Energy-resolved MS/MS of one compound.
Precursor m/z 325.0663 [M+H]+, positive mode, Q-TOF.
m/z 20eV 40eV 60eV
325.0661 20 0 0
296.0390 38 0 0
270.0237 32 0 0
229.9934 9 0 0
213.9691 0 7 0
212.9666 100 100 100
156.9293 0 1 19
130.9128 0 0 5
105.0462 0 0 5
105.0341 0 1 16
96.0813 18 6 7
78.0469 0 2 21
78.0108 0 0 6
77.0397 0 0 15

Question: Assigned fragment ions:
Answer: 296.0390 C12H15BrN3O+; 270.0237 C10H13BrN3O+; 212.9666 C7H6BrN2O+; 105.0341 C7H5O+; 96.0813 C6H10N+; 78.0469 C6H6+; 77.0397 C6H5+
Question: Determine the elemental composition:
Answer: C13H17BrN4O
Question: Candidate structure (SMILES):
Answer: NC1CC12CC(NC(=O)c1nn3c(c1Br)CCC3)C2
